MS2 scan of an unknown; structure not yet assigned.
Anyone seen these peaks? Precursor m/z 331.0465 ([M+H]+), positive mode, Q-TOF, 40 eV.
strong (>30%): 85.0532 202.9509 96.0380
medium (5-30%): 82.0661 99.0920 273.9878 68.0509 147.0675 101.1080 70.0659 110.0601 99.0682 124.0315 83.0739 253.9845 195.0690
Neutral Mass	330.0379
Precursor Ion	C13H17BrFN2O2+
Fragments	202.9509 C7H5BrFO+; 96.0380 C6H5F+; 85.0532 C4H7NO+
Formula	C13H16BrFN2O2
Rdbe	6
Groups	amide; secondary amine; benzene ring; piperazine; aryl fluoride; aryl bromide
Smiles	c1(F)cc(Br)ccc1OCC(=O)N1CCNC(C)C1
